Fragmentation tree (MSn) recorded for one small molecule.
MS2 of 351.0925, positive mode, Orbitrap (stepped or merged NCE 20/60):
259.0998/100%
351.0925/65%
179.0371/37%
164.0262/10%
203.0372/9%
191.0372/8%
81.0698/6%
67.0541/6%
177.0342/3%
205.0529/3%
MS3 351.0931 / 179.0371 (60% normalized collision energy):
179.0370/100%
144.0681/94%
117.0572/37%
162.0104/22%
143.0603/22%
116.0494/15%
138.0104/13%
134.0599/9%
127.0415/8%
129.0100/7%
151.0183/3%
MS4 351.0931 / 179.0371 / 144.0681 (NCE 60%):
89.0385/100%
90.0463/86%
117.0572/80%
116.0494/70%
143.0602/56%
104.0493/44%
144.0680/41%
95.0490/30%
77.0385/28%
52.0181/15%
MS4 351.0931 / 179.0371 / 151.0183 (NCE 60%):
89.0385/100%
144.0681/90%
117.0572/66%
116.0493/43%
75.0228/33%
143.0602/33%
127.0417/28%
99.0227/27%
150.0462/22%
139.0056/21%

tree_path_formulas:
C17H20ClN2O2S+, minus C8H12O2S gives C9H8ClN2+, minus Cl gives C9H8N2+
C17H20ClN2O2S+, minus C8H12O2S gives C9H8ClN2+, minus CH2N gives C8H6ClN+
Question: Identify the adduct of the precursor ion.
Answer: [M+H]+
Question: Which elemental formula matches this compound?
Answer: C17H19ClN2O2S
Question: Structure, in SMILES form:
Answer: O=S1(=O)CCC2(CCCN(c3ccnc4cc(Cl)ccc34)C2)C1
